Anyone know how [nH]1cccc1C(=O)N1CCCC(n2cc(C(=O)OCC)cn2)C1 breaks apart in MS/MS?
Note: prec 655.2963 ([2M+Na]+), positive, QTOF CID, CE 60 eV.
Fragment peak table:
mz:339.1433 I:100.0 / mz:246.1221 I:23.0 / mz:224.1416 I:5.1 / mz:224.1387 I:5.0 / mz:250.1183 I:4.9 / mz:224.1446 I:3.9
Ion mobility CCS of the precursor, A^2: 243.9
